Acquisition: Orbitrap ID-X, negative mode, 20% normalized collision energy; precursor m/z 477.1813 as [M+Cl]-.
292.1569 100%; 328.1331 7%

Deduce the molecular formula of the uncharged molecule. C25H26N6O2
To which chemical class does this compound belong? Benzene and substituted derivatives
Structure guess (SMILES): c1cnc2c(c1)NC1(CCN(C(=O)Nc3ccc(OC)cc3)C1)C(NCc1ccccc1)=N2
